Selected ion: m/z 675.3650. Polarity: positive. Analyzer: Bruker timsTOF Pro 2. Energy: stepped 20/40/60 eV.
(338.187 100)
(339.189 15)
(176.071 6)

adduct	[2M+H]+
formula	C20H23N3O2
fragments	338.187 C20H24N3O2+, 176.071 C10H10NO2+
smiles	C1CCC(c2ccccn2)CN1C(=O)c1cc(=O)[nH]c2c1CCCC2
